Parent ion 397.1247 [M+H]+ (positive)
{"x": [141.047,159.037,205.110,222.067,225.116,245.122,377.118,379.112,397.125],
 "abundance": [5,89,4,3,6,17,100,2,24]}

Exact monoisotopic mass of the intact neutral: 396.1165
Q: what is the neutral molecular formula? C18H19ClF2N4O2
NEUTRAL_LOSSES: FH (hydrogen fluoride) to 377.118
Assigned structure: C1CN(C(=O)Cc2ccc(Cl)cc2)CCN1C(=O)c1cn(C)nc1C(F)F
Which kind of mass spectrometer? Bruker timsTOF Pro 2
CE: 20 eV
Collision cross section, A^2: 186.7
